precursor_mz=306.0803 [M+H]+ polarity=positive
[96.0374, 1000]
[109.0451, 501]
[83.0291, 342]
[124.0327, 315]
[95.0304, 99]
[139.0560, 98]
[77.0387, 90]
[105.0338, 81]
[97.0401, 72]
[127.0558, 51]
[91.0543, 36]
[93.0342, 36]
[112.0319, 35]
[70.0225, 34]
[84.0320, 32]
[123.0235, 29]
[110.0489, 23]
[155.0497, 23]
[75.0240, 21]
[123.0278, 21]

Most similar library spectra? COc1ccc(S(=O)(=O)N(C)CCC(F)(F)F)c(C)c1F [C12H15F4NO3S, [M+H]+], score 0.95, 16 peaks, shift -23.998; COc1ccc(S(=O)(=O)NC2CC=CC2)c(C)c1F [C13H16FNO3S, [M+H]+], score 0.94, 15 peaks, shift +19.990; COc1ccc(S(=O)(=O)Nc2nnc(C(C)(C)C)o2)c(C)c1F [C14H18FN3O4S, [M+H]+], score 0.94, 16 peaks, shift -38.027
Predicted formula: C12H16FNO5S
Any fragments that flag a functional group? 109.0451 = fluorobenzyl, 77.0387 = phenyl
Exam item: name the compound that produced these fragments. 2-(N-methyl-3-fluoro-4-methoxy-2-methylbenzenesulfonamido)propanoic acid
Output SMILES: c1cc(S(=O)(=O)N(C)C(C)C(=O)O)c(C)c(F)c1OC
MS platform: Bruker timsTOF Pro 2
Collision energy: 60 eV
CCS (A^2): 160.0
